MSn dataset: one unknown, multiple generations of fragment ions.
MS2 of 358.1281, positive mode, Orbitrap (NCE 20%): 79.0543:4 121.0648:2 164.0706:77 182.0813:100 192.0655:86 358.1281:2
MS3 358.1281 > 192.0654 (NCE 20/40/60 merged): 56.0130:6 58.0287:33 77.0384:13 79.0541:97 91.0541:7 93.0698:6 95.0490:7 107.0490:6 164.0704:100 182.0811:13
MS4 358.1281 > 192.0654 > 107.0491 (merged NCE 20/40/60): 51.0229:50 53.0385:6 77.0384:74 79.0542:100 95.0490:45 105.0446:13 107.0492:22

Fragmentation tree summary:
C19H20NO6+ -(C9H10O3)-> C10H10NO3+ -(C3H3NO2)-> C7H7O+
Which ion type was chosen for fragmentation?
[M+H]+
Formula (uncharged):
C19H19NO6
In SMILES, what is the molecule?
COc1ccc(C(=O)COC(=O)CN2C(=O)C3CC=CCC3C2=O)cc1
